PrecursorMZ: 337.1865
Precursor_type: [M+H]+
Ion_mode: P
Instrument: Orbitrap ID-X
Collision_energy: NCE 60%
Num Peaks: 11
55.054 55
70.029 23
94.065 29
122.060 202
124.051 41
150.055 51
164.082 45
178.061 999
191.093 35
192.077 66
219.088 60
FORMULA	C16H24N4O4
SMILES	CCC(C)C(CO)NC(=O)CCc1c(C)[nH]c2cc(=O)[nH]n2c1=O
